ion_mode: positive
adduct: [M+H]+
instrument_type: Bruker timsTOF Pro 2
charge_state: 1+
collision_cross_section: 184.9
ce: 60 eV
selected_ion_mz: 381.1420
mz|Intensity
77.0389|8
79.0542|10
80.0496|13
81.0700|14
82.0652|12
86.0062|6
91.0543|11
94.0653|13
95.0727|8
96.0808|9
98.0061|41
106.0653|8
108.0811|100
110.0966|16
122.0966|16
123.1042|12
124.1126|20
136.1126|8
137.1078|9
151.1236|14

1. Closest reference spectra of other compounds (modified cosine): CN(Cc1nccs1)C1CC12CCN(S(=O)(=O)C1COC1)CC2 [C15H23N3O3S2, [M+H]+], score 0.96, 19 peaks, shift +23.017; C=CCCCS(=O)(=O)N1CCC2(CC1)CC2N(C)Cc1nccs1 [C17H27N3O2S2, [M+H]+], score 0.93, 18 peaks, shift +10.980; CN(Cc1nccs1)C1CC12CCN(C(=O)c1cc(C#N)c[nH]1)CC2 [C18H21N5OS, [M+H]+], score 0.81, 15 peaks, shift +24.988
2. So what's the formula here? C17H24N4O2S2
3. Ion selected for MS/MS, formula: C17H25N4O2S2+
4. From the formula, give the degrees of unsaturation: 8
5. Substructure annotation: tertiary amine, nitrile, sulfonamide, piperidine, thiazole
6. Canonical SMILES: CN(Cc1nccs1)C1CC12CCN(S(=O)(=O)CC1(C#N)CC1)CC2
